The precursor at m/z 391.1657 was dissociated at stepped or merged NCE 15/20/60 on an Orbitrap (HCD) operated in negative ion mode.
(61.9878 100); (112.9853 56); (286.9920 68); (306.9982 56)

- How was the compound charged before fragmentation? [M+Cl]-
- Candidate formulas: C15H33O7P (-0.3 ppm), C18H24N6O2 (+0.6 ppm), C13H25ClN10 (+3.0 ppm), C16H34FO3PS (+3.6 ppm), C15H30F2N2O3S (+5.0 ppm); 24 CHNOPSFCl formulas within 5 ppm
- Composition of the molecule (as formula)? C18H24N6O2
- What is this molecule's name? 3-{N-benzyl-1-[1-(piperidin-4-yl)-1H-1,2,3-triazol-4-yl]formamido}propanamide
- Enter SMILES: NC(=O)CCN(Cc1ccccc1)C(=O)c1cn(C2CCNCC2)nn1
